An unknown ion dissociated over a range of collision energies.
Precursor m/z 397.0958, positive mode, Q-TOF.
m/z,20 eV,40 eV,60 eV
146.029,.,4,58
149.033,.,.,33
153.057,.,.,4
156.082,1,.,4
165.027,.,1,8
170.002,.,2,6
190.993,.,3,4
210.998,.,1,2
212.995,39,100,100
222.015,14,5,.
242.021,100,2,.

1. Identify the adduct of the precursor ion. [M+H]+
2. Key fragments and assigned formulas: 212.995 C5H4F3N2O2S+; 149.033 C5H4F3N2+; 146.029 C5H8NO2S+
3. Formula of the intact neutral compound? C17H15F3N4O2S
4. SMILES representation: Cn1cc(S(=O)(=O)N2CC=C(c3ccc(C#N)cc3)CC2)c(C(F)(F)F)n1
